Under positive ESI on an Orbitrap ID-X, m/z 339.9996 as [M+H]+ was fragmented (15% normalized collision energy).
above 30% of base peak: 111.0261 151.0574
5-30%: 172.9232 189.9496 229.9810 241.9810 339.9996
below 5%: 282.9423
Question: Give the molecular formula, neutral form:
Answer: C14H14BrNO2S
Question: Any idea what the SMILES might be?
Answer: C1CC1N(CCc1cccs1)C(=O)c1ccc(Br)o1
